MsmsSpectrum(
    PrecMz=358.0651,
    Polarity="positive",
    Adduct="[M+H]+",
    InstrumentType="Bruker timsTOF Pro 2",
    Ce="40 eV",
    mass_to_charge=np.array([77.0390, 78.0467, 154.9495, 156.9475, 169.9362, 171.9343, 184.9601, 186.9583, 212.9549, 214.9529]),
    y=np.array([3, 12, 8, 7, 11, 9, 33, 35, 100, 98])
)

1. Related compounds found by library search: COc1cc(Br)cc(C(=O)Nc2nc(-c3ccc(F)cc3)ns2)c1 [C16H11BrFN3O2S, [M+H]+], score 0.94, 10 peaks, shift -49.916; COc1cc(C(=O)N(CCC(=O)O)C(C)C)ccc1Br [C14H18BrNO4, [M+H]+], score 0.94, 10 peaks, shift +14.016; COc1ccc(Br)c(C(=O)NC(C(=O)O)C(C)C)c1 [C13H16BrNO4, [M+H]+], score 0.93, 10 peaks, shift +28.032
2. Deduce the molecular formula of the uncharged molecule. C15H20BrNO4
3. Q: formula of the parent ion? C15H21BrNO4+
4. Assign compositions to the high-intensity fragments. 212.9549 C8H6BrO2+; 184.9601 C7H6BrO+; 78.0467 C6H6+
5. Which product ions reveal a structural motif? 77.0390 = phenyl
6. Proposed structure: O(C)C(=O)C(C)(CCC)NC(=O)c1cc(OC)ccc1Br
7. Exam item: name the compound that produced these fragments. methyl 2-[(2-bromo-5-methoxyphenyl)formamido]-2-methylpentanoate
